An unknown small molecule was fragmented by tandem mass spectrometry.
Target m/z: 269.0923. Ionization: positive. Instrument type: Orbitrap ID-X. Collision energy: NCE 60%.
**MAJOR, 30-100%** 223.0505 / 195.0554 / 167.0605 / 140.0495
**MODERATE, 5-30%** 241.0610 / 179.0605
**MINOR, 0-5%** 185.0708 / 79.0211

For [M+H]+ the neutral molecule weighs 269.0923 - 1.0073 = 268.0850.
Neutral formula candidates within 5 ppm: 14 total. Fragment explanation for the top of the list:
C15H12N2O3 +0.9 ppm, 99%
C7H13F5N2O3 +1.5 ppm, 68%
C9H13N6O2P +4.7 ppm, 79%
Chosen: C15H12N2O3. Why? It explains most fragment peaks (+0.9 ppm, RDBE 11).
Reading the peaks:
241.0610 C13H9N2O3+, loss of ethylene (C2H4)
223.0505 C13H7N2O2+, loss of ethanol (C2H6O)
195.0554 C12H7N2O+, loss of C3H6O2 (methyl acetate or propionic acid)
179.0605 C12H7N2+, loss of C3H6O3
167.0605 C11H7N2+, loss of C4H6O3
Fragment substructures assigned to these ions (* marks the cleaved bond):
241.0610 *OC(=O)c1c[nH]c2c(ccc3cccnc32)c1=O
223.0505 *C(=O)c1c[nH]c2c(ccc3cccnc32)c1=O
195.0554 *c1c[nH]c2c(ccc3cccnc32)c1=O
These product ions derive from CCOC(=O)c1c[nH]c2c(ccc3cccnc32)c1=O, molecular formula C15H12N2O3.
